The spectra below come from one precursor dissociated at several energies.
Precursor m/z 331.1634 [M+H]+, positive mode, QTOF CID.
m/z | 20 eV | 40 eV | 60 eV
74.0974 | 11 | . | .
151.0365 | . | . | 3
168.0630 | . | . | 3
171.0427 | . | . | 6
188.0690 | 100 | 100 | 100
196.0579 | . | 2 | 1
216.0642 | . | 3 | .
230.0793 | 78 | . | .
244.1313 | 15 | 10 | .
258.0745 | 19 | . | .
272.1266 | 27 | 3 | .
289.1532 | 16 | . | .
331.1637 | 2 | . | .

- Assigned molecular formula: C16H21F3N2O2
- Tentative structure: CC(=O)NC(C)(C(=O)NCC(C)C)c1cccc(C(F)(F)F)c1
- What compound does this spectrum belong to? 2-acetamido-N-(2-methylpropyl)-2-[3-(trifluoromethyl)phenyl]propanamide
